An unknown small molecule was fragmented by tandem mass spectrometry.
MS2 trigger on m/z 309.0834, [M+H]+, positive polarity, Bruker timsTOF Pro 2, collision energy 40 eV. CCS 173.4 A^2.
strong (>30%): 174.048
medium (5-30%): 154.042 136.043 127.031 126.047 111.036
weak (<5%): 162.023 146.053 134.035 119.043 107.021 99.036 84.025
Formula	C10H14F2N4O3S
Smiles	O=C(Nc1cnn(CC(F)F)c1)N1CCS(=O)(=O)CC1
Name	N-[1-(2,2-difluoroethyl)-1H-pyrazol-4-yl]-1,1-dioxo-1lambda6-thiomorpholine-4-carboxamide
